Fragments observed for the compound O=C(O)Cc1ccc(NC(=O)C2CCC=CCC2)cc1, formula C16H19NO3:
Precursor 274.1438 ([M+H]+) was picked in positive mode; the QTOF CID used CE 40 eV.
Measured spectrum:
**STRONG (> 30 %)** 108.045	106.065	95.086	150.056
**MEDIUM (5–30 %)** 79.054	77.039	135.045	178.051	164.071	89.039
**WEAK (≤ 5 %)** 107.050	162.056	200.144	93.070	91.054	144.082	67.056	97.102	131.073
Ion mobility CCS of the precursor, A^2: 170.8
